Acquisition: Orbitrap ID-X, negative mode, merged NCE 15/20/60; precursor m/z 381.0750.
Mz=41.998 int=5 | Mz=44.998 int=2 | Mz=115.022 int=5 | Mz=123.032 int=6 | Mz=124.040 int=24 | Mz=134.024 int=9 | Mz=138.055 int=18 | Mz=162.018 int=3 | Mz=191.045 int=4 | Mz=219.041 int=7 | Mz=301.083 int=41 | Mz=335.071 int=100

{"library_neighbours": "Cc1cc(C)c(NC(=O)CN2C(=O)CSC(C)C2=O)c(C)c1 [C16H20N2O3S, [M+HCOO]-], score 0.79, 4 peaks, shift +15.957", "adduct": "[M+HCOO]-", "candidate_formulas": "C16H17FN2OS2 (+0.5 ppm), C12H20ClF3O3S (-1.7 ppm), C9H21ClN2O7S (+3.0 ppm), C15H16N2O5S (-3.6 ppm), C10H20Cl2F2N4S (+4.2 ppm); 50 CHNOPSFCl formulas within 5 ppm", "formula": "C15H16N2O5S", "fragments": "219.041 C10H7N2O4-, 138.055 C7H8NO2-, 134.024 C7H4NO2-, 124.040 C6H6NO2-, 123.032 C6H5NO2-", "smiles": "CC1SC(C)C(=O)N(CC(=O)Nc2ccc3c(c2)OCO3)C1=O"}
